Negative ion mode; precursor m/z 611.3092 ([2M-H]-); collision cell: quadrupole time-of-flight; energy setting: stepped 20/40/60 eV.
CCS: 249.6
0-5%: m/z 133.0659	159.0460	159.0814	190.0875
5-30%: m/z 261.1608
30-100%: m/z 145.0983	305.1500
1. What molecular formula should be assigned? C16H22N2O4
2. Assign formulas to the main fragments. 305.1500 C16H21N2O4-; 261.1608 C15H21N2O2-; 145.0983 C6H13N2O2-
3. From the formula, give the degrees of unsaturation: 7
4. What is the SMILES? CN(C)CCN(CC(=O)O)C(=O)C1CCOc2ccccc21
